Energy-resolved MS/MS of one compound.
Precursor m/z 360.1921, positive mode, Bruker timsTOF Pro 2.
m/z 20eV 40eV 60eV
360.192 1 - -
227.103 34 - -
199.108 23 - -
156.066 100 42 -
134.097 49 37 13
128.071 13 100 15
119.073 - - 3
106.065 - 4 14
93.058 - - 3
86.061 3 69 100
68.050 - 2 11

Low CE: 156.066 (C7H10NO3+) most intense. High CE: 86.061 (C4H8NO+) most intense.
Adduct	[M+H]+
Formula	C19H25N3O4
Smiles	CC(=O)N1CC(O)CC1C(=O)NC(C)C(=O)N1c2ccccc2CC1C
